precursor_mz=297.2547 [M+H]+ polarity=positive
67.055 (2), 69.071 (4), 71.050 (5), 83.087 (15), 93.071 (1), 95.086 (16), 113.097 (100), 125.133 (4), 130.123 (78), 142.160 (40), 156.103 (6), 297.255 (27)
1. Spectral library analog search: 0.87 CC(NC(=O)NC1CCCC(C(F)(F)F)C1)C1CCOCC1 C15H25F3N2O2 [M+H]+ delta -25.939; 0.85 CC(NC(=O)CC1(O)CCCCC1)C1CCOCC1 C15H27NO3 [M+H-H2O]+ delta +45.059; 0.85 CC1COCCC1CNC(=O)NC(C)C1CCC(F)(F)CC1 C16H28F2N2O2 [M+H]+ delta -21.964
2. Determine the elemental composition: C17H32N2O2
3. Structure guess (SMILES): CC1CC(C)CC(CNC(=O)NCC2CCOCC2C)C1
4. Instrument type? Bruker timsTOF Pro 2
5. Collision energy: stepped 20/40/60 eV
6. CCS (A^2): 178.9
